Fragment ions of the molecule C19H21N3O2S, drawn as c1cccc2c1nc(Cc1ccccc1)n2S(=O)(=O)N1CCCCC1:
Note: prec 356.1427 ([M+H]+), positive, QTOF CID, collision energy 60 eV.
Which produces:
"MZ","relative abundance","assignment"
"207.092","100","C14H11N2+"
"206.085","17","C14H10N2+"
"200.119","4",""
"172.088","2",""
"131.061","13","C8H7N2+"
"104.049","2",""
"91.055","11","C7H7+"
"84.081","74","C5H10N+"
"82.066","4","C5H8N+"
Collision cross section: 180.9
